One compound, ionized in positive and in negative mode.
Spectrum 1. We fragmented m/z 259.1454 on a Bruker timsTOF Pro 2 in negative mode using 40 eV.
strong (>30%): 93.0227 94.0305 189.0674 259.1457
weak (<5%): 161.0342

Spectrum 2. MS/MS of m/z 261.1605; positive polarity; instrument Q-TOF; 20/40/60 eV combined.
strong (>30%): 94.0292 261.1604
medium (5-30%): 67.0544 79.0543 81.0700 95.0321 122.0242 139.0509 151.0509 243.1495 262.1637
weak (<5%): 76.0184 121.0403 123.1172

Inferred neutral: 260.1527 from 259.1454 as [M-H]-; 260.1532 from 261.1605 as [M+H]+
Question: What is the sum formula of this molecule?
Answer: C15H20N2O2
Question: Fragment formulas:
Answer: from the [M-H]- precursor, 189.0674 C10H9N2O2-, 161.0342 C8H5N2O2-, 94.0305 C5H4NO-, 93.0227 C5H3NO-
Question: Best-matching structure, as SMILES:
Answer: O=C(c1cc(O)ccn1)N1CCCC1C1CCCC1
Question: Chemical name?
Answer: 2-(2-cyclopentylpyrrolidine-1-carbonyl)pyridin-4-ol
